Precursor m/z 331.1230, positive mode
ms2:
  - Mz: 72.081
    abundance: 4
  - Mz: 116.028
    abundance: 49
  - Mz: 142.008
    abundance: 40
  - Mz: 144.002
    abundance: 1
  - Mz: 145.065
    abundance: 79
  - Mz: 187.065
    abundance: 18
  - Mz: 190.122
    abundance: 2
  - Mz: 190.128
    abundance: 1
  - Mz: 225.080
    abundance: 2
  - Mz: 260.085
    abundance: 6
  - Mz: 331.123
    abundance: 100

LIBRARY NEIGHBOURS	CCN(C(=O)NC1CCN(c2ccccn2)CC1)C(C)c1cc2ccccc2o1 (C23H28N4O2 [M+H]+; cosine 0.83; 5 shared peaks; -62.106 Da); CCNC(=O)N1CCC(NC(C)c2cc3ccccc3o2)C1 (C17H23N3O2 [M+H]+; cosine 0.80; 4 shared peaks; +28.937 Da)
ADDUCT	[M+H]+
FORMULA	C16H18N4O2S
SMILES	CCN(C(=O)Nc1nnc(C)s1)C(C)c1cc2ccccc2o1
INSTRUMENT	Bruker timsTOF Pro 2
COLLISION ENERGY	20 eV
CCS	179.0
